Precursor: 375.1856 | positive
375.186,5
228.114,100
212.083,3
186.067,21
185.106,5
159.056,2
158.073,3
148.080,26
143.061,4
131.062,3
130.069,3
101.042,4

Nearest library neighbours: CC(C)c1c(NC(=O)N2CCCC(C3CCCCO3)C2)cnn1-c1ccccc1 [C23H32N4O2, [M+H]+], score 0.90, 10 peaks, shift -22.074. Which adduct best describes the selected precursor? [M+H]+. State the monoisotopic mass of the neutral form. 374.1776. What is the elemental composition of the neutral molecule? C19H26N4O2S. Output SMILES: CC1CN(C(=O)Nc2cnn(-c3ccccc3)c2C(C)C)CCS(=O)C1. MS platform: Bruker timsTOF Pro 2. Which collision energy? 20/40/60 eV combined. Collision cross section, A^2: 191.5.
